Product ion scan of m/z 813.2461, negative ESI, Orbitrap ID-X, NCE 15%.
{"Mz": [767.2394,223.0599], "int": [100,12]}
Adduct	[M+HCOO]-
Neutral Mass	768.2477
Formula	C35H44O19
Class	Cinnamic acids and derivatives
Np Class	Shikimates and Phenylpropanoids > Lignans
Name	Tenuifoliside C
Smiles	OCC1(OC2OC(COC(=O)C=Cc3cc(OC)c(O)c(OC)c3)C(O)C(O)C2O)OC(CO)C(O)C1OC(=O)C=Cc1cc(OC)c(OC)c(OC)c1
